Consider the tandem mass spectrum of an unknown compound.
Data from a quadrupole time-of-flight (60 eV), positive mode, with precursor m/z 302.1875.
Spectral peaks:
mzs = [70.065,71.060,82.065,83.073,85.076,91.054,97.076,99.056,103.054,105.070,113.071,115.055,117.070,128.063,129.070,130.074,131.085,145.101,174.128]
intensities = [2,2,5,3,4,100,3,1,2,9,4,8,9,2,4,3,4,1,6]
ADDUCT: [M+H]+
FORMULA: C17H23N3O2
SMILES: O=C1CN(C(=O)CN2CCCC2Cc2ccccc2)CCN1
NAME: 4-[2-(2-benzylpyrrolidin-1-yl)acetyl]piperazin-2-one
